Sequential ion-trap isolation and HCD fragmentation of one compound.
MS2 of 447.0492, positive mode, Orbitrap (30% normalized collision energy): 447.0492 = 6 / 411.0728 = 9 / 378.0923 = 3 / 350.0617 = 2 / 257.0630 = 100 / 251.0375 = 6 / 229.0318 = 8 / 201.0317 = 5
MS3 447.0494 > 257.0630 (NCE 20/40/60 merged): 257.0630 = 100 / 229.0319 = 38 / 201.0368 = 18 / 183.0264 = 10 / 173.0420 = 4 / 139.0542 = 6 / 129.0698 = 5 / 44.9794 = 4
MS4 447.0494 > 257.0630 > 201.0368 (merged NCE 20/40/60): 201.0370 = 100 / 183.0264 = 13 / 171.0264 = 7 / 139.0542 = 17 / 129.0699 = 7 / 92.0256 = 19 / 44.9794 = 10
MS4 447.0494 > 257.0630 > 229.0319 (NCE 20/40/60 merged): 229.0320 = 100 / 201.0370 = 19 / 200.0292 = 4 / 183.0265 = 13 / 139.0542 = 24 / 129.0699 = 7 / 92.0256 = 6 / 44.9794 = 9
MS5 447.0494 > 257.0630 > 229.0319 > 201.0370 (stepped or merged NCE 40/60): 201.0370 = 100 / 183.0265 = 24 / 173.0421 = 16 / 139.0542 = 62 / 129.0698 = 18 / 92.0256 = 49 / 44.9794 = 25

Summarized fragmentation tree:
C22H20ClO4S2+ -(C7H7ClO2S)-> C15H13O2S+ -(C3H4O)-> C12H9OS+
C22H20ClO4S2+ -(C7H7ClO2S)-> C15H13O2S+ -(C2H4)-> C13H9O2S+ -(CO)-> C12H9OS+
Adduct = [M+H]+
Formula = C22H19ClO4S2
Smiles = c1(Cl)cc(S(C)(=O)=O)ccc1C(=O)C1=C(Sc2ccccc2)C2CCC(C2)C1=O
Name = Benzobicyclon
